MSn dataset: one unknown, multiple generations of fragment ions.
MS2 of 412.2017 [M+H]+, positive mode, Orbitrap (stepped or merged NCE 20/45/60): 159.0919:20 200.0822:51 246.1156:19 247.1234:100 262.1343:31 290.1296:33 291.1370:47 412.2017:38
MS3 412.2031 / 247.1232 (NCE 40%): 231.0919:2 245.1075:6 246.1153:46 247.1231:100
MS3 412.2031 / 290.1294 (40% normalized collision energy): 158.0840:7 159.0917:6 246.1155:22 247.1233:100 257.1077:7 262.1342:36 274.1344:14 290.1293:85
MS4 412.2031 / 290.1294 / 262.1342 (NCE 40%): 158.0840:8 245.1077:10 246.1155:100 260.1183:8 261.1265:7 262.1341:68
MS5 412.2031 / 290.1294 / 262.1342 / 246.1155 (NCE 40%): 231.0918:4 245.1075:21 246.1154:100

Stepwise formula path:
C26H26N3O2+, minus C9H11NO2 gives C17H15N2+
C26H26N3O2+, minus C8H10O gives C18H16N3O+, minus CO gives C17H16N3+, minus H2N gives C17H14N2+
Candidate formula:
C26H25N3O2
Class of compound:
Organoheterocyclic compounds > Quinolines and derivatives > Aminoquinolines and derivatives
Structural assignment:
CCc1ccc(OCc2ccccc2C(=O)Nc2ccc3nc(C)cc(N)c3c2)cc1
